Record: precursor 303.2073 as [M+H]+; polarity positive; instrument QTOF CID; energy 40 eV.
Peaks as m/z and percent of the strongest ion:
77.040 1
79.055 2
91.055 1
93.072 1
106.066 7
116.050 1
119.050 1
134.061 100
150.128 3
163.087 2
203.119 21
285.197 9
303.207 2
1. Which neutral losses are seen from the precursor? H2O (water) to 285.197
2. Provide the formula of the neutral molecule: C18H26N2O2
3. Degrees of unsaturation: 7
4. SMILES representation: NC(=O)c1cccc(CN2CCCC2C2CCCCC2O)c1
